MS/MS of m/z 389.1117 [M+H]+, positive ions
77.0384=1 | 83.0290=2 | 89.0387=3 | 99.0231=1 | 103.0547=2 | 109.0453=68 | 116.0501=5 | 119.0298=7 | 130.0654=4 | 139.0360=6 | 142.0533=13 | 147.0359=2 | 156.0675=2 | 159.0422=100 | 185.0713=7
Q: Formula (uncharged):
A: C20H15F3N2O3
Q: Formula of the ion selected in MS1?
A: C20H16F3N2O3+
Q: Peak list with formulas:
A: 185.0713 C11H9N2O+; 159.0422 C8H6F3+; 109.0453 C7H6F+
Q: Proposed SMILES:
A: Cc1cc(=O)c(C(=O)OCc2ccccc2C(F)(F)F)nn1-c1ccccc1
Q: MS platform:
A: Bruker timsTOF Pro 2
Q: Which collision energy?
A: 60 eV
Q: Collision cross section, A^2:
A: 183.3
